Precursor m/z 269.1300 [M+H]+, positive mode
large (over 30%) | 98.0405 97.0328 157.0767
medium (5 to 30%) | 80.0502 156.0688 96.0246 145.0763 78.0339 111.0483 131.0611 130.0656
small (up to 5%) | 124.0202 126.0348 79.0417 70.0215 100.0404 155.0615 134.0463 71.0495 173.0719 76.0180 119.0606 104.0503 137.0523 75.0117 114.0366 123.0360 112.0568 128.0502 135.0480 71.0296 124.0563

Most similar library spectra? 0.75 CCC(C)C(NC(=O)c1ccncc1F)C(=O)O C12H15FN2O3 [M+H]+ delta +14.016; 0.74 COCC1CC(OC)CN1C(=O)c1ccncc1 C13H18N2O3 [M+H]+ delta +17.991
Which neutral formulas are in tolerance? C13H17FN2O3 (+1.5 ppm), C10H22Cl2N4 (+2.1 ppm), C11H14F2N6 (-7.7 ppm), C13H17F5 (-8.6 ppm), C21H16 (-9.2 ppm); 20 CHNOPSFCl formulas within 10 ppm
Predicted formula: C13H17FN2O3
Formula, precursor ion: C13H18FN2O3+
Exercise: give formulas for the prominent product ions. 156.0688 C10H8N2+; 145.0763 C9H9N2+; 98.0405 C5H5FN+; 97.0328 C5H4FN+; 96.0246 C5H3FN+
List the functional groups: amide, methoxy, pyridine, pyrrolidine, aryl fluoride
Proposed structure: COCC1CC(OC)CN1C(=O)c1ccncc1F
Exam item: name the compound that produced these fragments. 3-fluoro-4-[(2S,4R)-4-methoxy-2-(methoxymethyl)pyrrolidine-1-carbonyl]pyridine
MS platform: Bruker timsTOF Pro 2
CE: 60 eV
Collision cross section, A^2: 160.6
